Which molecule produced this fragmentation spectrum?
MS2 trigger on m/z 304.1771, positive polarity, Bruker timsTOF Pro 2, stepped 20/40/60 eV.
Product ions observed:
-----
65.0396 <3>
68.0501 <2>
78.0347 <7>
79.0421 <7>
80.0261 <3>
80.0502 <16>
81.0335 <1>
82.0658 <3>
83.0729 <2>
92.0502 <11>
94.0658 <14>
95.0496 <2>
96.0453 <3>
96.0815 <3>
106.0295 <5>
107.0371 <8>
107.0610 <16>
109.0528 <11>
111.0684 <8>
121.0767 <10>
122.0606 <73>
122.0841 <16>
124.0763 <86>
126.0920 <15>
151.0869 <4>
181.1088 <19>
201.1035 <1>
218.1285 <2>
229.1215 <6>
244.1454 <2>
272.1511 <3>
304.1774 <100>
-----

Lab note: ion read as [M+H]+, so M = 304.1771 - 1.0073 = 303.1698 Da.
We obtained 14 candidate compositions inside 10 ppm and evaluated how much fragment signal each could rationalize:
C15H21N5O2 +1.0 ppm, 100%
C12H22FN5O3 -2.8 ppm, 98%
C10H22ClN9 +3.8 ppm, 67%
C13H26N3O3P -4.5 ppm, 96%
C15H26FNO2S +9.9 ppm, 83%
Rather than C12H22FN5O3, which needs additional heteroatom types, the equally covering C15H21N5O2 is selected (+1.0 ppm, RDBE 8).
Main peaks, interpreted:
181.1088 C8H13N4O+, loss of C7H9NO
124.0763 C7H10NO+, loss of C8H12N4O
122.0841 C7H10N2+, loss of C8H12N3O2
122.0606 C7H8NO+, loss of C8H14N4O
107.0610 C6H7N2+, loss of C9H15N3O2
Rough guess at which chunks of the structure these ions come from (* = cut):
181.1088 *N1CC(OC)C(c2cn(C)nn2)C1
124.0763 *Cc1cncc(OC)c1
122.0606 *Cc1cncc(OC)c1
The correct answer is 3-methoxy-5-{[(3S,4S)-3-methoxy-4-(1-methyl-1H-1,2,3-triazol-4-yl)pyrrolidin-1-yl]methyl}pyridine, C15H21N5O2, SMILES c1c(CN2CC(OC)C(c3cn(C)nn3)C2)cncc1OC.
